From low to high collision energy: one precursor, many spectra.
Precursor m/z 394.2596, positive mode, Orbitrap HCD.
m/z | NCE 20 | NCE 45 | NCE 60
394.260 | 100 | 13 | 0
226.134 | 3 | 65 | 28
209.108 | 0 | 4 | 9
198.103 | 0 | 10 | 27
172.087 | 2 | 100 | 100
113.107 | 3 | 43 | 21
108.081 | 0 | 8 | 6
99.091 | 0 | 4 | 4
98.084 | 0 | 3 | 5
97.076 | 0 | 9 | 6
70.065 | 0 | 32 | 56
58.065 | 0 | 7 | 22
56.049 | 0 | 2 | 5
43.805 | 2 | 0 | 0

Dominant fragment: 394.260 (C23H32N5O+) at low energy, 172.087 (C10H10N3+) at high energy.
Which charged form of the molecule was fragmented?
[M+H]+
Label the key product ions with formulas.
226.134 C14H16N3+; 198.103 C12H12N3+; 172.087 C10H10N3+; 113.107 C6H13N2+; 70.065 C4H8N+; 58.065 C3H8N+
Molecular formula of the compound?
C23H31N5O
Give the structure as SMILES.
CN1CCN(CC#CCOC2CCN(c3nc4c(cc3C#N)CCC4)CC2)CC1
